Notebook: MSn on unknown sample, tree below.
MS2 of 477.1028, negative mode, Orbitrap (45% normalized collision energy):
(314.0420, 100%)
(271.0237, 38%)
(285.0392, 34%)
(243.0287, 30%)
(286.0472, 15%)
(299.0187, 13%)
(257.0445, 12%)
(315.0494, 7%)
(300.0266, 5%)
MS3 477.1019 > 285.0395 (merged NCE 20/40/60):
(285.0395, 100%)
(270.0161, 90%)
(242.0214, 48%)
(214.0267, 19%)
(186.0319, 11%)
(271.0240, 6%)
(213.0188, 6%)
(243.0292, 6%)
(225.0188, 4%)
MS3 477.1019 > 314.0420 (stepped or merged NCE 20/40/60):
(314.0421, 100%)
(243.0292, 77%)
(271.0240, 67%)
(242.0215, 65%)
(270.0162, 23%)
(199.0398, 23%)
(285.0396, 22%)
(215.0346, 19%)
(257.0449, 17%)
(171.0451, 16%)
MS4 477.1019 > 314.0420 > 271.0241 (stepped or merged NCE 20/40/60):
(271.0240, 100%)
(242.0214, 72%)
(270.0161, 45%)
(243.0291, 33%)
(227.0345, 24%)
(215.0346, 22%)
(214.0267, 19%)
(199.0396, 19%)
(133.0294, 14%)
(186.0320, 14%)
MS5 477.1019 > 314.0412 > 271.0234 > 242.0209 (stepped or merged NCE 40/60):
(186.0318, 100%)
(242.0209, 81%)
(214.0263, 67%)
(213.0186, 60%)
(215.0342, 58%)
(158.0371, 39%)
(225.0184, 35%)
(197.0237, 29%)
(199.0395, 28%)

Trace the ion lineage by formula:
C22H21O12- -(C7H12O6)-> C15H9O6-
C22H21O12- -(C6H11O5)-> C16H10O7- -(C2H3O)-> C14H7O6- -(CHO)-> C13H6O5-
Question: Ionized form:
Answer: [M-H]-
Question: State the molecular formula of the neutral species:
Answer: C22H22O12
Question: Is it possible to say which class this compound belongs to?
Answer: Phenylpropanoids and polyketides > Flavonoids > Flavonoid glycosides
Question: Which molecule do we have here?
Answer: isorhamnetin-3-O-glucoside
Question: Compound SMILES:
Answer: COc1cc(-c2oc3cc(O)cc(O)c3c(=O)c2OC2OC(CO)C(O)C(O)C2O)ccc1O
Question: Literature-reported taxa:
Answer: Ginkgo biloba, Brassica rapa, Anthyllis onobrychoides and 65 more
